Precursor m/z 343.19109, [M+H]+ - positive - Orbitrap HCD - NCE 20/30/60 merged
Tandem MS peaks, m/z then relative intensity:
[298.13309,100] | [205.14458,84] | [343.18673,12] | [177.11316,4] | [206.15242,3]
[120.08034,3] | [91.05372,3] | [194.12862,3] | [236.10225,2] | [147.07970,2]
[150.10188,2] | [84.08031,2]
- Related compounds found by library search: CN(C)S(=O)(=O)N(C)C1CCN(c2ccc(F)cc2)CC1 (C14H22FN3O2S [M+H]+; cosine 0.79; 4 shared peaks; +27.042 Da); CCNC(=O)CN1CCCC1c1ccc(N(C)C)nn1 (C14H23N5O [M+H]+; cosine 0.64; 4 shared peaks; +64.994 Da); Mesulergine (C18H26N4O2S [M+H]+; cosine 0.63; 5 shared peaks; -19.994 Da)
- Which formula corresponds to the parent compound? C14H26N6O2S
- Any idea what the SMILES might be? Cc1cc(N2CCCCC2)nc(NCCNS(=O)(=O)N(C)C)n1
